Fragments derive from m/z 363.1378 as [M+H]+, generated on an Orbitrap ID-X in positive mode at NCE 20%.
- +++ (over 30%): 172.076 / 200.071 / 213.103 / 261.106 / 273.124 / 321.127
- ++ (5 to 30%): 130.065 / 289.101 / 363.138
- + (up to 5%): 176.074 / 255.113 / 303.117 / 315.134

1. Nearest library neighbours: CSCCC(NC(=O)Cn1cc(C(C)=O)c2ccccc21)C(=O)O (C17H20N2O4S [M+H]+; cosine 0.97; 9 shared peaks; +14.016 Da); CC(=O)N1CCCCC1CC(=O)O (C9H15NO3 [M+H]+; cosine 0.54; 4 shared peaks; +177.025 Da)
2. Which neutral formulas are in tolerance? C12H28Cl2N4O2S (-1.3 ppm), C18H22N2O4S (+1.4 ppm), C19H18N6S (-2.3 ppm), C14H29F2O2PS2 (-2.6 ppm); 51 CHNOPSFCl formulas within 5 ppm
3. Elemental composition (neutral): C18H22N2O4S
4. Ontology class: Organic acids and derivatives > Carboxylic acids and derivatives > Amino acids, peptides, and analogues
5. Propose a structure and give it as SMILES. COC(=O)C(CCSC)NC(=O)Cn1cc(C(C)=O)c2ccccc21
